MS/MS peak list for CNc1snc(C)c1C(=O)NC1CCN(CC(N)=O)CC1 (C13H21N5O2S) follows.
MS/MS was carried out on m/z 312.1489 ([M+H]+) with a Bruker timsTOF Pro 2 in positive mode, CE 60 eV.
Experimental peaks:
Peak|m/z|Relative|ion
1|69.9751|10|
2|70.0658|2|C4H8N+
3|70.9823|10|
4|74.0062|18|
5|82.0290|67|C4H4NO+
6|84.0813|14|C5H10N+
7|84.9747|28|
8|86.0062|100|
9|87.0561|3|C3H7N2O+
10|96.0813|33|C6H10N+
11|114.0015|34|
12|155.0278|79|C6H7N2OS+
13|157.0251|6|
Collision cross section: 174.2
